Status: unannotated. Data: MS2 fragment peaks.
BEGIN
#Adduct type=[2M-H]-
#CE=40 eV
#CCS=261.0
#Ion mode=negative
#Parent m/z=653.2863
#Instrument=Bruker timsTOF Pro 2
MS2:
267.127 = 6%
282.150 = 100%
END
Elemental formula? C19H21NO4. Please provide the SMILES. COc1cccc(C(C(=O)O)N2CCc3cc(OC)ccc3C2)c1. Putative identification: 2-(6-methoxy-1,2,3,4-tetrahydroisoquinolin-2-yl)-2-(3-methoxyphenyl)acetic acid.
